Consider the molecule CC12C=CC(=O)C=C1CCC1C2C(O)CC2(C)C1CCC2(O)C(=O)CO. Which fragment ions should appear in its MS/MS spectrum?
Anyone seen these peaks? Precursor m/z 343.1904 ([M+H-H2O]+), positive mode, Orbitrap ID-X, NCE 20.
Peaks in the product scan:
+++ 30-100%:
343.1899 [C21H27O4+] 173.0958 [C12H13O+] 171.0802 [C12H11O+] 147.0800 [C10H11O+]
++ 5-30%:
325.1791 [C21H25O3+] 307.1690 [C21H23O2+] 289.1586 [C21H21O+] 279.1739 [C20H23O+] 267.1746 [C19H23O+] 265.1581 [C19H21O+] 239.1429 [C17H19O+] 237.1275 [C17H17O+] 223.1113 [C16H15O+] 161.0958 [C11H13O+] 135.0801 [C9H11O+] 121.0645 [C8H9O+]
